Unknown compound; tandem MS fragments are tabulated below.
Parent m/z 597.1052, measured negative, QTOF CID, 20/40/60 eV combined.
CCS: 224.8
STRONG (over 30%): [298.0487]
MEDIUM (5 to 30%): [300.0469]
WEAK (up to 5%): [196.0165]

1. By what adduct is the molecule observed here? [2M-H]-
2. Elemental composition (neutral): C13H14ClNO5
3. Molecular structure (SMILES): c1(OC)ccc(Cl)cc1C(=O)N1CCOC(C(=O)O)C1
